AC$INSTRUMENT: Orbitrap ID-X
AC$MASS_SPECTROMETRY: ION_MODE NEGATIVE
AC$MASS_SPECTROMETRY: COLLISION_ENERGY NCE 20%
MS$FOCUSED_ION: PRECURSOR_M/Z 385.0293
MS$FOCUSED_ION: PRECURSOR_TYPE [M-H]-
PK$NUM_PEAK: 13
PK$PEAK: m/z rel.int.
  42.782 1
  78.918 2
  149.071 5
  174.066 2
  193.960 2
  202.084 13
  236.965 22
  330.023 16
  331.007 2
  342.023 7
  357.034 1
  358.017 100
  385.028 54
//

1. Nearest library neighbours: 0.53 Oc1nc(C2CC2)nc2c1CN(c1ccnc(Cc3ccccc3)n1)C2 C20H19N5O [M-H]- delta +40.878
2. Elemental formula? C17H15BrN4O2
3. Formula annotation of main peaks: 358.017 C16H13BrN3O2-, 202.084 C10H10N4O-
4. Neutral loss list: CHN (hydrogen cyanide) to 358.017
5. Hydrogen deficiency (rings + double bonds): 12
6. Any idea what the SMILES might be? O=C(Cn1c2c(c(=O)n3ncnc13)CCCC2)c1ccc(Br)cc1
7. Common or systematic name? 4-[2-(4-bromophenyl)-2-oxoethyl]-5,6,7,8-tetrahydro[1,2,4]triazolo[5,1-b]quinazolin-9(4H)-one
